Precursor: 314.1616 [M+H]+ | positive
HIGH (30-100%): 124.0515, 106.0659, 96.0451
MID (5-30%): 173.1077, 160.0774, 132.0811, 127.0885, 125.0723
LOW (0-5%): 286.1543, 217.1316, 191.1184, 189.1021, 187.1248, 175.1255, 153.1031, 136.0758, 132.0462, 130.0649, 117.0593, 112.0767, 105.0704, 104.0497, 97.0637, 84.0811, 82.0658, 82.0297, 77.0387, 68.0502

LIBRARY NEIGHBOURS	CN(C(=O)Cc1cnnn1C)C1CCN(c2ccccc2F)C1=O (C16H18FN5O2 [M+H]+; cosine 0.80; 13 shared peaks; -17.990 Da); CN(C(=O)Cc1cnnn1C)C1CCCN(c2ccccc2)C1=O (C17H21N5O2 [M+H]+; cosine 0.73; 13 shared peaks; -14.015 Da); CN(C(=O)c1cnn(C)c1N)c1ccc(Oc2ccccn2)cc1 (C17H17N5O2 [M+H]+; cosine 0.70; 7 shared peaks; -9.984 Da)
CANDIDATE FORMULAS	C13H28FNO2S2 (-0.7 ppm), C16H19N5O2 (+1.4 ppm), C16H27NOS2 (+2.9 ppm), C13H29ClNO3P (-9.7 ppm); 26 CHNOPSFCl formulas within 10 ppm
FORMULA	C16H19N5O2
PRECURSOR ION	C16H20N5O2+
GROUPS	amide, lactam, benzene ring
NAME	N-methyl-2-(1-methyl-1H-1,2,3-triazol-5-yl)-N-(2-oxo-1-phenylpyrrolidin-3-yl)acetamide
SMILES	CN(C(=O)Cc1cnnn1C)C1CCN(c2ccccc2)C1=O
INSTRUMENT	Bruker timsTOF Pro 2
COLLISION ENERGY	40 eV
CCS	176.9
